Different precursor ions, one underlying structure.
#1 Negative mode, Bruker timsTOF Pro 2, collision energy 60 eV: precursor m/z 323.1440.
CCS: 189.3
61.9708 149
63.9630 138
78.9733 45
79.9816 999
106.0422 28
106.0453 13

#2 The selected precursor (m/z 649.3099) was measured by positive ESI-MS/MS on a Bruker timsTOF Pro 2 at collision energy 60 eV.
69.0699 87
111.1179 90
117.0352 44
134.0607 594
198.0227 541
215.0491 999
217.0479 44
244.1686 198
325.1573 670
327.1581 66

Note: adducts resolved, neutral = 324.1513 from 323.1440 as [M-H]-, 324.1513 from 649.3099 as [2M+H]+.
FORMULA	C16H24N2O3S
FRAGMENTS	from the [2M+H]+ precursor, 325.1573 C16H25N2O3S+; 244.1686 C16H22NO+; 198.0227 C8H8NO3S+; 134.0607 C8H8NO+; 111.1179 C8H15+
SMILES	Cc1ccc(S(N)(=O)=O)c(C(=O)NC2CCC(C)(C)CC2)c1
NAME	N-(4,4-dimethylcyclohexyl)-5-methyl-2-sulfamoylbenzamide
